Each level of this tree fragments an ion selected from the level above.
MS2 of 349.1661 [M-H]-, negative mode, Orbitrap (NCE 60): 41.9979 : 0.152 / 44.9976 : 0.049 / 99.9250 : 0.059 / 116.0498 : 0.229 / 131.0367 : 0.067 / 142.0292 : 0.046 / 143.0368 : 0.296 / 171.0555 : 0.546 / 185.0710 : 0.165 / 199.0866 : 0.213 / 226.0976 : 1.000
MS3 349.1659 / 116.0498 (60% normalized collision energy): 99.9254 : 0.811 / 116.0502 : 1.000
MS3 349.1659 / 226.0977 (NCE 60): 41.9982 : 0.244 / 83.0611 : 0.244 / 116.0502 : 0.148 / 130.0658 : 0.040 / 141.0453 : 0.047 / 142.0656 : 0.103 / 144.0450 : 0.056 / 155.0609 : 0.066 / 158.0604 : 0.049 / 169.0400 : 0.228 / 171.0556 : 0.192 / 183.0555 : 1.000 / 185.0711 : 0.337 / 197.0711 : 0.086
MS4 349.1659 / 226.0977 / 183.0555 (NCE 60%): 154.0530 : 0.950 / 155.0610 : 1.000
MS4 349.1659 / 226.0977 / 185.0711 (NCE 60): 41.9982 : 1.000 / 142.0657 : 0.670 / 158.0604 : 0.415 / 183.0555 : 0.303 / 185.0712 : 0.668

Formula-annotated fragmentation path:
C20H21N4O2-, minus C12H15N3O2 gives C8H6N-
C20H21N4O2-, minus C7H9NO gives C13H12N3O-, minus C2H5N gives C11H7N2O-
C20H21N4O2-, minus C7H9NO gives C13H12N3O-, minus C2H3N gives C11H9N2O-
1. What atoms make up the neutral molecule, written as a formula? C20H22N4O2
2. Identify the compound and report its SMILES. c1[nH]c2ccccc2c1C(=O)N1CCN(Cc2ccc(OC)nc2)CC1
3. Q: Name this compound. 3-{4-[(6-METHOXYPYRIDIN-3-YL)METHYL]PIPERAZINE-1-CARBONYL}-1H-INDOLE
